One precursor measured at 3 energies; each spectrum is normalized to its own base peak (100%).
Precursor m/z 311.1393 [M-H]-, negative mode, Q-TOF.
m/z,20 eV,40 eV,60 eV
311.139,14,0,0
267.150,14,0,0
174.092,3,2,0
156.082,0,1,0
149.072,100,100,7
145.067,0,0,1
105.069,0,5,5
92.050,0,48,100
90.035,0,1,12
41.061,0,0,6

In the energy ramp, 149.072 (C8H9N2O-) starts as the base peak and 92.050 (C6H6N-) ends as it.
{"fragments": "267.150 C17H19N2O-; 149.072 C8H9N2O-; 92.050 C6H6N-; 90.035 C6H4N-", "formula": "C18H20N2O3", "smiles": "Cc1ccc(C)c(CN(C)C(=O)c2ccc(C(=O)O)c(C)n2)c1"}
